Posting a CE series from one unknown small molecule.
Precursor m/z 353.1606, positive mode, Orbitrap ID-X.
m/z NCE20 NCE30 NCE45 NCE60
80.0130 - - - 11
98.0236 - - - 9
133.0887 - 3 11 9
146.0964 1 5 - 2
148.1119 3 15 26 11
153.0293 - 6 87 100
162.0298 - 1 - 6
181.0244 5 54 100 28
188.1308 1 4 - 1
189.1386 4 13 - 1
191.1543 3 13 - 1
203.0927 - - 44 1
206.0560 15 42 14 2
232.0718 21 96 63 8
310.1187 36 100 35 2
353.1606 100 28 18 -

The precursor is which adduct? [M+H]+. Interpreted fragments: 310.1187 C17H16N3O3+; 232.0718 C11H10N3O3+; 206.0560 C9H8N3O3+; 203.0927 C10H11N4O+; 191.1543 C12H19N2+; 189.1386 C12H17N2+; 148.1119 C10H14N+; 133.0887 C9H11N+. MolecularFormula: C19H20N4O3. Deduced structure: Cc1cccc(N2CCN(C(=O)c3ccc4oc(=O)[nH]c4n3)CC2)c1C.
